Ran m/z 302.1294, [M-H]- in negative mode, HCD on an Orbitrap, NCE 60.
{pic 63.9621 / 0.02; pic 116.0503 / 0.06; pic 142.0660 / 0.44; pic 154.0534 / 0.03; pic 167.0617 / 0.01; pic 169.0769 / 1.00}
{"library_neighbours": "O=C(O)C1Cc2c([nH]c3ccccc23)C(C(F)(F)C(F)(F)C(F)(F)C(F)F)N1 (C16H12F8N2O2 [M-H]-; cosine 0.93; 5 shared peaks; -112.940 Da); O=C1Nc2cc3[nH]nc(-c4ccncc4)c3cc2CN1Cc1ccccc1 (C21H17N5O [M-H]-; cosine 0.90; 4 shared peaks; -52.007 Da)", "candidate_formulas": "C11H18F5N3O (-1.1 ppm), C19H17N3O (-1.6 ppm), C14H17F4N3 (+2.7 ppm); 13 CHNOPSFCl formulas within 5 ppm", "formula": "C19H17N3O", "fragments": "169.0769 C11H9N2-; 142.0660 C10H8N-; 116.0503 C8H6N-", "class": "Pyridoindoles", "np_class": "Alkaloids > Anthranilic acid alkaloids", "smiles": "CN1c2ccccc2C(=O)N2CCc3c([nH]c4ccccc34)C21", "name": "Evodiamine"}
